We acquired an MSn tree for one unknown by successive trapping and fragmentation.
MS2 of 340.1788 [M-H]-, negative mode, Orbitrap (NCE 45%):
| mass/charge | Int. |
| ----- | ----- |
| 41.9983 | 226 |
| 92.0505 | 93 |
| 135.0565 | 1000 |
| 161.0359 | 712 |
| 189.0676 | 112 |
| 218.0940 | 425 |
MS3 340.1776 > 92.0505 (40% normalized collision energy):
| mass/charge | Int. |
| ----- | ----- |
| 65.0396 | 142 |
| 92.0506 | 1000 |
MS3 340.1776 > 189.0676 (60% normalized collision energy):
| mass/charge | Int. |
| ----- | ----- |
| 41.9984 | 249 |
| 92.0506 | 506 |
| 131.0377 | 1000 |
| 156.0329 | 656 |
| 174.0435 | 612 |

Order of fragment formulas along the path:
C18H22N5O2- -(C12H16N4O2)-> C6H6N-
C18H22N5O2- -(C8H13N3)-> C10H9N2O2-
{"formula": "C18H23N5O2", "smiles": "CCn1cnc2c1CCN(C(C)C(=O)Nc1ccc(C(N)=O)cc1)C2"}
